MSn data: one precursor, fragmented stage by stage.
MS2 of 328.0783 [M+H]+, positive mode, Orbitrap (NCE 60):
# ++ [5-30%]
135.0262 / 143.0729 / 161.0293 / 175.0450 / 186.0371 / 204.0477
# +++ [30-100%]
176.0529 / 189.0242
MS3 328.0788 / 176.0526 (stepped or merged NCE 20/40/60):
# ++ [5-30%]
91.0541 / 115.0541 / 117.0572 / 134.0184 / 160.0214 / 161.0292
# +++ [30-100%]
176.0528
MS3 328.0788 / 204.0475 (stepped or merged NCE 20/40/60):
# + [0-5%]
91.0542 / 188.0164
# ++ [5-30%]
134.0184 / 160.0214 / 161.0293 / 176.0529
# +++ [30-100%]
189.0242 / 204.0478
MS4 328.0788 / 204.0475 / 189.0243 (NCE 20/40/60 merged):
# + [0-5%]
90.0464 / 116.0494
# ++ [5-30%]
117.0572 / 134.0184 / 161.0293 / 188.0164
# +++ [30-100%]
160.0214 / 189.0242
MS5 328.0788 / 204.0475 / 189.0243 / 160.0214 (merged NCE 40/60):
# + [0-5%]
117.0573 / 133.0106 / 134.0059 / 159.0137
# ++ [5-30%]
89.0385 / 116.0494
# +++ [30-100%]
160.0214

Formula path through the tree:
C13H18N3O3S2+, minus C3H8N2O3S gives C10H10NS+
C13H18N3O3S2+, minus C2H8N2O2S gives C11H10NOS+, minus CH3 gives C10H7NOS+, minus CHO gives C9H6NS+
Formula: C13H17N3O3S2
Inferred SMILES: Cc1ccc(C)n1-c1sccc1C(=O)NCCS(N)(=O)=O
